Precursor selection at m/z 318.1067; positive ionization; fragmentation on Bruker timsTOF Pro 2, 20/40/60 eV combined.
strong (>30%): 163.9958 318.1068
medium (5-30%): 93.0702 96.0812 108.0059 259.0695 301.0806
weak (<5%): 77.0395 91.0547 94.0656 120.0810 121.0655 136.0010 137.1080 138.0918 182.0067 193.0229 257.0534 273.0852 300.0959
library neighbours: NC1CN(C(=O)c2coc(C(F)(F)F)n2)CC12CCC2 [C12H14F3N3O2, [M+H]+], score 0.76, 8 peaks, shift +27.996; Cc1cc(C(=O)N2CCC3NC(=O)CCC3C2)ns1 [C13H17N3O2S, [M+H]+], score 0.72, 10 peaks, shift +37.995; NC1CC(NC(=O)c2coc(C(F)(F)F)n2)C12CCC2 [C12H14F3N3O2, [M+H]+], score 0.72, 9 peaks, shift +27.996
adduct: [M+H]+
formula: C13H14F3N3O3
smiles: FC(F)(F)c1nc(C(=O)N2CCC3NC(=O)CCC3C2)co1
